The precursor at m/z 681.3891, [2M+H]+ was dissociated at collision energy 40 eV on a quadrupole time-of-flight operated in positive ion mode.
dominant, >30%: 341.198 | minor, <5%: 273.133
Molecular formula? C19H24N4O2. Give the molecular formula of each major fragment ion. 341.198 C19H25N4O2+, 273.133 C14H17N4O2+. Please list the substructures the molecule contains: amide; benzene ring; prenyl. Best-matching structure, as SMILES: C1(n2nc(C)nc2C)CN(C(=O)c2cccc(OCC=C(C)C)c2)C1.
